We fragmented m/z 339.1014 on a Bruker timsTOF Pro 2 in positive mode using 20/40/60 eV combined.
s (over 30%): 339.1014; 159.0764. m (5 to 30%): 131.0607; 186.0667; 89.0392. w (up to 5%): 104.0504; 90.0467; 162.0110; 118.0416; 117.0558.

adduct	[M+H]+
neutral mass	338.0934
candidate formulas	C18H15ClN4O (+2.0 ppm), C11H22F3O4PS (+3.8 ppm), C16H11FN6O2 (+4.1 ppm), C8H18F3N4O5P (-7.6 ppm); 93 CHNOPSFCl formulas within 10 ppm
formula	C18H15ClN4O
fragments	186.0667 C10H8N3O+; 104.0504 C7H6N+; 89.0392 C7H5+
groups	amide; benzene ring; aryl chloride
smiles	Cc1cc(C(=O)N2CCc3c(Cl)cccc32)ccc1-n1cncn1
